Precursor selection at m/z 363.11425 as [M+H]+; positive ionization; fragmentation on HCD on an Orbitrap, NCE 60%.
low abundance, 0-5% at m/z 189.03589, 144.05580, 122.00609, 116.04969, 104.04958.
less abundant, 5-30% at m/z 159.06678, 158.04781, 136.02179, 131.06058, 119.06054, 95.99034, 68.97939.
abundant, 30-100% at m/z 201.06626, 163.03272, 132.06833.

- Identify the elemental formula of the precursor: C17H15N8S+
- Molecular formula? C17H14N8S
- Sum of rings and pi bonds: 15
- Inferred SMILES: c1cc2nnc(Sc3ccc4nn(C)cc4c3)n2nc1-c1cnn(C)c1
- Identified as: c-Met inhibitor 1
